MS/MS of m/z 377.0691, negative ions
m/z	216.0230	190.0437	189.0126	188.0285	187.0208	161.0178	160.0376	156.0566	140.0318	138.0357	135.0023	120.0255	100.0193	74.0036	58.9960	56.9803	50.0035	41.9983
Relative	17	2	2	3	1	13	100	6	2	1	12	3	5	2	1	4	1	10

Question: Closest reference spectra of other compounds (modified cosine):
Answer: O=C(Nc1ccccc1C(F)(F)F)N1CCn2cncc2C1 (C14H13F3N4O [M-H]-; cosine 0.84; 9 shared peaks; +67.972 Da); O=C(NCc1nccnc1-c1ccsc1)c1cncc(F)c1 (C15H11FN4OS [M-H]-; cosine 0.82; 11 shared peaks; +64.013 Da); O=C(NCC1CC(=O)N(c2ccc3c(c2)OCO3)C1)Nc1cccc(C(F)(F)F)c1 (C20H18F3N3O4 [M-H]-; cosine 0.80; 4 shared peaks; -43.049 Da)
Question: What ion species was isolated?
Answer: [M-H]-
Question: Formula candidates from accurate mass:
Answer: C17H13F3N4OS (+0.4 ppm), C13H25Cl2O6P (-0.5 ppm), C16H20F2O4S2 (-1.9 ppm), C21H18Cl2F2 (+2.7 ppm), C13H20FN4O2PS2 (+3.8 ppm); 87 CHNOPSFCl formulas within 5 ppm
Question: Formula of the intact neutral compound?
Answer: C17H13F3N4OS
Question: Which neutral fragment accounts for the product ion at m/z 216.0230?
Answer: C7H6F3N
Question: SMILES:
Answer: O=C(NCc1nccnc1-c1ccsc1)Nc1ccc(C(F)(F)F)cc1
Question: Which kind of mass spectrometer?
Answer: Orbitrap ID-X, MSn scans merged into one pseudo-MS2
Question: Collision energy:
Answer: stepped or merged NCE 15/20/40/60
